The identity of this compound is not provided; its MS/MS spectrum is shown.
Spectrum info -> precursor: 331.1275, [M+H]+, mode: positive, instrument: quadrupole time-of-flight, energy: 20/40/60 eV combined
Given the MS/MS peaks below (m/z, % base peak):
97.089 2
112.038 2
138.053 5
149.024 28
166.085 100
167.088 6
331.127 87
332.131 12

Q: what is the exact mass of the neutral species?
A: 330.1191
Q: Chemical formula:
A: C15H17F3N2O3
Q: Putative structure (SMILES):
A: CN1CC(NC(=O)c2cccc3c2OCO3)CCC1C(F)(F)F
Q: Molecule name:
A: N-[1-methyl-6-(trifluoromethyl)piperidin-3-yl]-1,3-dioxaindane-4-carboxamide
